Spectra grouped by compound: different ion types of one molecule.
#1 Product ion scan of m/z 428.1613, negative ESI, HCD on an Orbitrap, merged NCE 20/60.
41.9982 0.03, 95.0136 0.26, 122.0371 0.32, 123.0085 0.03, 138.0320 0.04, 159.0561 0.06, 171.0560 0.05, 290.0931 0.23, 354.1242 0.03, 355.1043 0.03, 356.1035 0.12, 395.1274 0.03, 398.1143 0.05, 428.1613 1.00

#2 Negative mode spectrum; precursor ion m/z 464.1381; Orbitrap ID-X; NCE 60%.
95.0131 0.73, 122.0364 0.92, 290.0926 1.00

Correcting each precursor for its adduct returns 429.1686 from 428.1613 as [M-H]-, 429.1687 from 464.1381 as [M+Cl]-.
Question: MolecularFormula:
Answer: C25H23N3O4
Question: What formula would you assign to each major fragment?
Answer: from the [M+Cl]- precursor, 290.0926 C17H12N3O2-
Question: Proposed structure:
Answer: COc1cc(OC)cc(C(=O)Nc2ccc(-n3c(C)nc4ccccc4c3=O)cc2C)c1
